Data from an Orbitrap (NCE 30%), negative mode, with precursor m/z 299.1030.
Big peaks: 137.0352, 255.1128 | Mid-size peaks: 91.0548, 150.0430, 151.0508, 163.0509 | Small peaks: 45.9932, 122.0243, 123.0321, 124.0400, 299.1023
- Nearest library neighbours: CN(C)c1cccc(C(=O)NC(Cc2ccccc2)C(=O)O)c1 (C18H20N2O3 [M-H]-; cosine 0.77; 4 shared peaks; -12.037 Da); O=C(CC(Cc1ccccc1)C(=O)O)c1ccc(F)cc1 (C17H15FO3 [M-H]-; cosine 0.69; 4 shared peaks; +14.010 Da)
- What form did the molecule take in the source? [M-H]-
- Possible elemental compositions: C12H20F3O3P (+0.2 ppm), C13H20ClF3O2 (-0.4 ppm), C16H16N2O4 (-2.4 ppm), C16H19ClF2O (+3.4 ppm), C16H22ClFS (-4.0 ppm); 20 CHNOPSFCl formulas within 5 ppm
- Predicted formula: C16H16N2O4
- Key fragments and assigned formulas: 255.1128 C15H15N2O2-; 151.0508 C7H7N2O2-; 137.0352 C6H5N2O2-
- Which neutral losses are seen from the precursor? CO2 (carbon dioxide) to 255.1128
- Which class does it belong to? Benzene and substituted derivatives / Benzoic acids and derivatives
- Name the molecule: NPPB
- Which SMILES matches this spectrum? O=C(O)c1cc([N+](=O)[O-])ccc1NCCCc1ccccc1
